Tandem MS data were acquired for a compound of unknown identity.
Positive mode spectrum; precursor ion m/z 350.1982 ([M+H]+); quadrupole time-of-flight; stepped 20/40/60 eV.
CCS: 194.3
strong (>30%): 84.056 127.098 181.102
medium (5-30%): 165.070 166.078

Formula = C20H23N5O
Smiles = Cc1cccc(-c2ccc(CNC(=O)N(C)Cc3ncnn3C)cc2)c1
